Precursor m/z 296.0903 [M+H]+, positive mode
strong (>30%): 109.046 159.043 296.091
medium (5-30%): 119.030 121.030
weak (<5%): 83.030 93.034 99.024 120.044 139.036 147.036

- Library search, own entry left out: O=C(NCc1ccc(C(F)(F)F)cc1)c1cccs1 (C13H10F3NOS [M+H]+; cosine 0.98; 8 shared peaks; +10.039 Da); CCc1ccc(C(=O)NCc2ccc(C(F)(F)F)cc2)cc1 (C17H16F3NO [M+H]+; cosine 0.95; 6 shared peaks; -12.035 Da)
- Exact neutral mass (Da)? 295.0820
- Write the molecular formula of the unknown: C15H12F3NO2
- Formula, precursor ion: C15H13F3NO2+
- Annotate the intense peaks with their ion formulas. 159.043 C8H6F3+, 121.030 C7H5O2+, 120.044 C7H6NO+
- What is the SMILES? O=C(NCc1ccc(C(F)(F)F)cc1)c1ccccc1O
- Which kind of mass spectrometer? Bruker timsTOF Pro 2
- Energy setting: 20/40/60 eV combined
